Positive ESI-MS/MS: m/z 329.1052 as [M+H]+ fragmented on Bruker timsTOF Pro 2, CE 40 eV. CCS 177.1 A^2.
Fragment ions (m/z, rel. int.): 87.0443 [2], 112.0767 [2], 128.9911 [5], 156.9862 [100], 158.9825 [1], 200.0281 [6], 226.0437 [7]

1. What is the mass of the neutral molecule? 328.0990
2. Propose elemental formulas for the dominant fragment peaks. 226.0437 C11H10ClFNO+; 200.0281 C9H8ClFNO+; 156.9862 C7H3ClFO+; 128.9911 C6H3ClF+
3. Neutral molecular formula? C15H18ClFN2O3
4. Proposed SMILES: O=C(O)CCCN1CCN(C(=O)c2ccc(Cl)cc2F)CC1
